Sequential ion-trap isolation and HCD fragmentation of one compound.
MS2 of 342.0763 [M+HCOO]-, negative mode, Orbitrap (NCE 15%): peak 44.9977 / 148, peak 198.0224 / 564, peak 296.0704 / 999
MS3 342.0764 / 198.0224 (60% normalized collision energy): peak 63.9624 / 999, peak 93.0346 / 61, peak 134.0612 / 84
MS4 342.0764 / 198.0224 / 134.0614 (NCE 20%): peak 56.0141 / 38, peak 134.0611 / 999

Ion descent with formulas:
C13H16N3O6S-, minus C5H8N2O3 gives C8H8NO3S-, minus O2S gives C8H8NO-
1. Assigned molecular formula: C12H15N3O4S
2. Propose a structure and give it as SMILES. CNC(=O)c1cccc(S(=O)(=O)N2CCNC(=O)C2)c1
